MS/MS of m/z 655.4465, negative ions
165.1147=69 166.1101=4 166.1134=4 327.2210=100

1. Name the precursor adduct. [2M-H]-
2. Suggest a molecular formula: C19H28N4O
3. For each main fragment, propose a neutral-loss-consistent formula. 327.2210 C19H27N4O-, 165.1147 C8H13N4-
4. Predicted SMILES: Cc1nc(C2CCCN(C(=O)C3C4CC5CC(C4)CC3C5)C2)n[nH]1
5. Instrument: Bruker timsTOF Pro 2
6. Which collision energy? 60 eV
7. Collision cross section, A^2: 257.2
